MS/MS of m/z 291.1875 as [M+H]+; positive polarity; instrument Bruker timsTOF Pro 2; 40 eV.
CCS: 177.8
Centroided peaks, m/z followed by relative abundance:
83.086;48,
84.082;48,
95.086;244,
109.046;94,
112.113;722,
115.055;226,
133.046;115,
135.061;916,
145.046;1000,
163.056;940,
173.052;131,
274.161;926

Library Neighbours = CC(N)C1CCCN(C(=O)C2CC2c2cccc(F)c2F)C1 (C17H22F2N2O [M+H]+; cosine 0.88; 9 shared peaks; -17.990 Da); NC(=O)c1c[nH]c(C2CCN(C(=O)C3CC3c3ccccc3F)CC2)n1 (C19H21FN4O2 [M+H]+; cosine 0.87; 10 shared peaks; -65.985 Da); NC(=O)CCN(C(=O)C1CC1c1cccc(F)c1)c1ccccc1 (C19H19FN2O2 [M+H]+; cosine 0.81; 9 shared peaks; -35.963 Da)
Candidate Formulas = C14H24F2N2O2 (-1.2 ppm), C17H23FN2O (+2.7 ppm), C14H27FN2OS (-8.9 ppm); 13 CHNOPSFCl formulas within 10 ppm
Formula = C17H23FN2O
Fragments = 274.161 C17H21FNO+; 163.056 C10H8FO+; 145.046 C10H6F+; 135.061 C9H8F+; 112.113 C7H14N+
Diagnostic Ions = 109.046 = fluorobenzyl, 84.082 = tetrahydropyridinium (piperidine type)
Smiles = CC1CCCN(C(=O)C2CC2c2cccc(F)c2)C1CN
